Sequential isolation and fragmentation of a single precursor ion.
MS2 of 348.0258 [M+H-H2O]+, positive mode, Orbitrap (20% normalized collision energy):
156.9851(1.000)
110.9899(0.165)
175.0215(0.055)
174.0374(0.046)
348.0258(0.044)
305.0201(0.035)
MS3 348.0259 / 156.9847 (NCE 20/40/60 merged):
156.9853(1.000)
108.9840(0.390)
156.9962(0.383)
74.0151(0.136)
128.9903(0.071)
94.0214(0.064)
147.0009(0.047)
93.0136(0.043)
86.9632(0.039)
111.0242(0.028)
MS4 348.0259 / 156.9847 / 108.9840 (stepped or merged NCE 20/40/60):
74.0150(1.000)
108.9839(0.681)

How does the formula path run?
C17H12ClFNO2S+, minus C10H9NOS gives C7H3ClFO+, minus CHFO gives C6H2Cl+
Question: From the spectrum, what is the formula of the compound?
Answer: C17H13ClFNO3S
Question: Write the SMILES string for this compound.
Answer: O=C(NCC(O)c1ccc(-c2ccsc2)o1)c1c(F)cccc1Cl
